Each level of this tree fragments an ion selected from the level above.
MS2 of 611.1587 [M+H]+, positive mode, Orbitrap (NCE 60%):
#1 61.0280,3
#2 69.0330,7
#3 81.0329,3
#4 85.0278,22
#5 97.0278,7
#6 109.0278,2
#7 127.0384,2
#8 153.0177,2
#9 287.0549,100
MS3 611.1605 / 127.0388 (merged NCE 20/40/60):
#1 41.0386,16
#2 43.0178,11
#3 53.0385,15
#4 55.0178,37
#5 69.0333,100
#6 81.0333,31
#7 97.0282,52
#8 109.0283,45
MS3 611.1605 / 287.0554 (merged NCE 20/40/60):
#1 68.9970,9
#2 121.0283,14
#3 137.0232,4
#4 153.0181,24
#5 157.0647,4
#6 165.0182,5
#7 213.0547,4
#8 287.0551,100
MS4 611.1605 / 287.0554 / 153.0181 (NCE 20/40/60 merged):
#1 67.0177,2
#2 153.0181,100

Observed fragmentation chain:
C27H31O16+, minus C21H24O13 gives C6H7O3+
C27H31O16+, minus C12H20O10 gives C15H11O6+, minus C8H6O2 gives C7H5O4+
{"formula": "C27H30O16", "np_class": "Shikimates and Phenylpropanoids > Flavonoids", "smiles": "C1(O)C(COC2OC(CO)C(O)C(O)C2O)OC(Oc2c(-c3ccc(O)cc3)oc3cc(O)cc(O)c3c2=O)C(O)C1O", "name": "Kaempferol 3-O-gentiobioside", "reported_from": "Senna alata, Tribulus terrestris, Meconopsis horridula, among others"}
